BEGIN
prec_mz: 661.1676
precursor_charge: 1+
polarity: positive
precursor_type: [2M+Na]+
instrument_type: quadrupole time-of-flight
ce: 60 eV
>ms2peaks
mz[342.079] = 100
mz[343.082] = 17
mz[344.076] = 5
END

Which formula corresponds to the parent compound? C16H15ClFN3O
